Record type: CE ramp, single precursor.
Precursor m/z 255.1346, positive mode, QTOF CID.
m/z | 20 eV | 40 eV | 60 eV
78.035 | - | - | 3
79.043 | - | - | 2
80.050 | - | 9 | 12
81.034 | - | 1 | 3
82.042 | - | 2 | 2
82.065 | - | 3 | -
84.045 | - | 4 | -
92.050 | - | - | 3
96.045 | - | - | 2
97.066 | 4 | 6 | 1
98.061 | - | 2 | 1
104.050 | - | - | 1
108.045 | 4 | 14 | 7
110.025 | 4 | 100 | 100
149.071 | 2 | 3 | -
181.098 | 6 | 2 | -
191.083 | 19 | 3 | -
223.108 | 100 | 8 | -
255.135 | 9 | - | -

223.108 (C11H15N2O3+) rules the low-energy spectrum, and 110.025 (C5H4NO2+) rules the high-energy one.
Identify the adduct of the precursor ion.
[M+H]+
Top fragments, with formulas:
223.108 C11H15N2O3+, 191.083 C10H11N2O2+, 110.025 C5H4NO2+, 108.045 C6H6NO+, 80.050 C5H6N+
Which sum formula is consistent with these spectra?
C12H18N2O4
Any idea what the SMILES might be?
COCC1CC(OC)CN1C(=O)c1cc(C)on1
